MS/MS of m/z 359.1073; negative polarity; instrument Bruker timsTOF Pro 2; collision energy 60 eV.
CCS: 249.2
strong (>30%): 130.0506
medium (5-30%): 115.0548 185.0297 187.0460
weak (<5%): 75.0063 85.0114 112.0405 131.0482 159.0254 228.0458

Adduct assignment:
[M-H]-
Determine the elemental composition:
C18H20N2O4S
Structure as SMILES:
Cc1ccc(-c2nc(C)sc2CC(=O)N2CCOC(C(=O)O)C2)cc1
Which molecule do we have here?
4-{2-[2-methyl-4-(4-methylphenyl)-1,3-thiazol-5-yl]acetyl}morpholine-2-carboxylic acid
